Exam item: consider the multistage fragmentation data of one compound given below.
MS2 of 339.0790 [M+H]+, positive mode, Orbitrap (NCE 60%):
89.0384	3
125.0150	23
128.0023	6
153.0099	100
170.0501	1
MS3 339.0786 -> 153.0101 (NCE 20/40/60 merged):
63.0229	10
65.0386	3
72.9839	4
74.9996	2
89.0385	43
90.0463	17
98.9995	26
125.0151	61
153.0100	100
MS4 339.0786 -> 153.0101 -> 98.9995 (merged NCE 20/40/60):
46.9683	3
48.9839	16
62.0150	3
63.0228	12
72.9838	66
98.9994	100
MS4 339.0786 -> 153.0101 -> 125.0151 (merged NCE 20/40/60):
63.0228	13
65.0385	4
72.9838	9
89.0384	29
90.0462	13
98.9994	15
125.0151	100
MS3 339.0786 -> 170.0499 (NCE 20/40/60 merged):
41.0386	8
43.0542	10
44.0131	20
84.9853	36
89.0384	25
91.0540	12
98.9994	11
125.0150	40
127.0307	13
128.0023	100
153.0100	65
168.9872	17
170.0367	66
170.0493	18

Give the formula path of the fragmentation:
C13H16ClN6OS+ -(C5H10N6S)-> C8H6ClO+ -(C3H2O)-> C5H4Cl+
C13H16ClN6OS+ -(C5H10N6S)-> C8H6ClO+ -(CO)-> C7H6Cl+
C13H16ClN6OS+ -(C8H8ClNO)-> C5H8N5S+
What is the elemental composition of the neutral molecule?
C13H15ClN6OS
Proposed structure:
CCCn1nnc(NC(=S)NC(=O)c2ccc(C)cc2Cl)n1
